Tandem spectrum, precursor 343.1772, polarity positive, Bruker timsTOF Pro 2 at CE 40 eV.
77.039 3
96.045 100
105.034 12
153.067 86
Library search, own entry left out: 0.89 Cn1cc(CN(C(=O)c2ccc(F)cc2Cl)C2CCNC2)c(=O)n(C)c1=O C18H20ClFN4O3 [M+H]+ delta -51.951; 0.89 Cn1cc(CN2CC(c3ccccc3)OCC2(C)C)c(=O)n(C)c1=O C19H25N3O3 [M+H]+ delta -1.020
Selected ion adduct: [M+H]+
What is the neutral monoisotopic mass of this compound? 342.1692
Candidate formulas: C10H24ClFN8O2 (+1.3 ppm), C18H22N4O3 (+2.1 ppm), C13H23ClN8O (+4.6 ppm), C13H22F4N4O2 (+5.9 ppm); 47 CHNOPSFCl formulas within 10 ppm
Elemental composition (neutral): C18H22N4O3
Which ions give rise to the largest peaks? 153.067 C7H9N2O2+; 105.034 C7H5O+; 96.045 C5H6NO+; 77.039 C6H5+
Are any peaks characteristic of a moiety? 105.034 = benzoyl, 77.039 = phenyl
Best-matching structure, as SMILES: C(=O)(c1ccccc1)N(Cc1cn(C)c(=O)n(C)c1=O)C1CCNC1
